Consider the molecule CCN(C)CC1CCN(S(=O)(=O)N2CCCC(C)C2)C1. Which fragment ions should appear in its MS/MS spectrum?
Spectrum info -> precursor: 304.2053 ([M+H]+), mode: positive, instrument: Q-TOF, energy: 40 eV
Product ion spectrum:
69.0700 ... 5.7 C5H9+
72.0809 ... 100.0 C4H10N+
82.0653 ... 18.1 C5H8N+
83.0727 ... 9.5 C5H9N+
84.0806 ... 31.6 C5H10N+
98.0964 ... 61.7 C6H12N+
112.1126 ... 17.0 C7H14N+
141.1389 ... 25.5 C8H17N2+
148.0427 ... 11.0 C5H10NO2S+
162.0588 ... 22.1 C6H12NO2S+
191.0856 ... 13.8 C7H15N2O2S+
205.1010 ... 38.4 C8H17N2O2S+
245.1319 ... 16.6 C11H21N2O2S+
304.2046 ... 10.1 C14H30N3O2S+
CCS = 169.1
